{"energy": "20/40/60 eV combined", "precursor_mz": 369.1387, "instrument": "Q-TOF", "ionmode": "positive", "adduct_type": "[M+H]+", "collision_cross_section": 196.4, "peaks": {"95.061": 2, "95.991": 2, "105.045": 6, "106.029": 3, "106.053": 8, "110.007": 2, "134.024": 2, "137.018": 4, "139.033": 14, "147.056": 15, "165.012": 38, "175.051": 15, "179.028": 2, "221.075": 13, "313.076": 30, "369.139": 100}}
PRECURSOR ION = C19H21N4O2S+
FORMULA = C19H20N4O2S
RDBE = 12
GROUPS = amide, benzene ring, thiophene, pyrazole
SMILES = Cc1nc2cc(NC(=O)c3cc4c(C)nn(CC(C)C)c4s3)ccc2o1
NAME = 3-methyl-N-(2-methyl-1,3-benzoxazol-5-yl)-1-(2-methylpropyl)-1H-thieno[2,3-c]pyrazole-5-carboxamide
